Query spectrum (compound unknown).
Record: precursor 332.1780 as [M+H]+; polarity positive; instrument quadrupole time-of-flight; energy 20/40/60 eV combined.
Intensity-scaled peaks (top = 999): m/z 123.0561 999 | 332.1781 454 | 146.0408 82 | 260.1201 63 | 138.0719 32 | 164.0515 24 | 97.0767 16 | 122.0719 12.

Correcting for [M+H]+, the parent compound comes out at 332.1780 - 1.0073 = 331.1707 Da.
Filtering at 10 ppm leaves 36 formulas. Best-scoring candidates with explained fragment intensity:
C10H21N9O4 -2.8 ppm, 97%
C18H22FN3O2 +3.4 ppm, 100%
C13H25N5O3S +8.8 ppm, 98%
C18H22FN3O2 and C13H25N5O3S explain the fragments about equally well. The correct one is C18H22FN3O2 (+3.4 ppm, RDBE 9).
Top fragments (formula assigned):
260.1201 C14H15FN3O+, loss of C4H8O
146.0408 C9H5FN+, loss of C9H18N2O2
138.0719 C8H9FN+, loss of C10H14N2O2
Our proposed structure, Cc1c(C(=O)N2CC(c3cccc(F)c3)OCC2(C)C)cnn1C, matches the formula C18H22FN3O2.
